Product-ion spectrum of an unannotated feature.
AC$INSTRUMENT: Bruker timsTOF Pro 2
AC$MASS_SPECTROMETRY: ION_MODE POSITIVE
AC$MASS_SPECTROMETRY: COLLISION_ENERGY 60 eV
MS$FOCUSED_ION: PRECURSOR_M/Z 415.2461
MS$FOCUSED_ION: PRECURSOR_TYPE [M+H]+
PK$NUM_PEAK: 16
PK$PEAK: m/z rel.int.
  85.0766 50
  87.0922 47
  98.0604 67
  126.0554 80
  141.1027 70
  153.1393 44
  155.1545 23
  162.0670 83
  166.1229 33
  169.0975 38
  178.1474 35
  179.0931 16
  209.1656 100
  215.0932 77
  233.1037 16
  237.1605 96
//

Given [M+H]+, one obtains M = 415.2461 - 1.0073 = 414.2388 Da.
Candidates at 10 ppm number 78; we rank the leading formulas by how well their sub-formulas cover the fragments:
C21H30N6O3 +2.1 ppm, 100%
C21H38N2O2S2 +3.3 ppm, 100%
C16H31ClN10O +4.2 ppm, 91%
C15H31N10O2P +4.6 ppm, 91%
C18H31FN6O4 -0.6 ppm, 89%
Fragment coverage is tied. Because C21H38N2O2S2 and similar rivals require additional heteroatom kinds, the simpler C21H30N6O3 is chosen (+2.1 ppm; RDBE 10).
Fragment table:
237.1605 C13H21N2O2+, loss of C8H10N4O
215.0932 C11H11N4O+, loss of C10H20N2O2
209.1656 C12H21N2O+, loss of C9H10N4O2
162.0670 C8H8N3O+, loss of C13H23N3O2
126.0554 C6H8NO2+, loss of C15H23N5O
Substructure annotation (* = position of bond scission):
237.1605 *C(=O)CCC(=O)N1CCN(C2CCCC2)CC1
209.1656 *CCC(=O)N1CCN(C2CCCC2)CC1
162.0670 *c1ccc2c(n1)n(C)c(=O)n2C
Structure: Cn1c(=O)n(C)c2nc(NC(=O)CCC(=O)N3CCN(C4CCCC4)CC3)ccc21 (C21H30N6O3).
